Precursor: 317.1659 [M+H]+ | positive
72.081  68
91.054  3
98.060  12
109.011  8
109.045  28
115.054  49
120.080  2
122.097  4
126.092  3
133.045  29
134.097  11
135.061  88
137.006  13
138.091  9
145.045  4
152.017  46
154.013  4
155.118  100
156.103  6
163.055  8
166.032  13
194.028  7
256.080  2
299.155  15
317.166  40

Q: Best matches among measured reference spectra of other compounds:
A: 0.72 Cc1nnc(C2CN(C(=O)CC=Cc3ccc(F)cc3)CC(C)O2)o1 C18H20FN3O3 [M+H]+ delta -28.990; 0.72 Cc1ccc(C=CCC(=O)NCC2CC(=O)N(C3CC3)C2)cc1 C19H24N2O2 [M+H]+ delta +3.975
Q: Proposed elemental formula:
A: C18H21FN2O2
Q: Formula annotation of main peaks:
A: 155.118 C8H15N2O+, 135.061 C9H8F+, 133.045 C9H6F+, 115.054 C9H7+, 72.081 C4H10N+
Q: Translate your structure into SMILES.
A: O=C(CC=Cc1cccc(F)c1)NCC1CC(=O)N(C2CC2)C1
Q: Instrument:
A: Bruker timsTOF Pro 2
Q: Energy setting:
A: stepped 20/40/60 eV
Q: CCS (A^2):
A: 173.3
